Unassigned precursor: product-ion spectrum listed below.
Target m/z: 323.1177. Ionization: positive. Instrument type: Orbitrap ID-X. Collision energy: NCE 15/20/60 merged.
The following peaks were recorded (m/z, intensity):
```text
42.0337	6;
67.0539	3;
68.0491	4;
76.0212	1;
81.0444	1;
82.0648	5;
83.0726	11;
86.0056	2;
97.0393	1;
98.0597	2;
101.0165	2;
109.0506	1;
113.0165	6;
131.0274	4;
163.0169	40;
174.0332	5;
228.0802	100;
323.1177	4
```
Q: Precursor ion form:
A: [M+H]+
Q: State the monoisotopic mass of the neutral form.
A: 322.1100
Q: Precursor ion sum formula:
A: C14H19N4O3S+
Q: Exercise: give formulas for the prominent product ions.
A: 228.0802 C9H14N3O2S+; 83.0726 C5H9N+; 42.0337 C2H4N+
Q: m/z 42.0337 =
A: C2H4N+
Q: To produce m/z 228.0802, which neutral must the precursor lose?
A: C5H5NO
Q: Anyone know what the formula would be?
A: C14H18N4O3S
Q: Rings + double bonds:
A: 8
Q: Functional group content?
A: sulfonamide, pyridine, piperidine, imidazole
Q: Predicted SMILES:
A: Cn1cnc(S(=O)(=O)N2CCCC(Oc3ccncc3)C2)c1
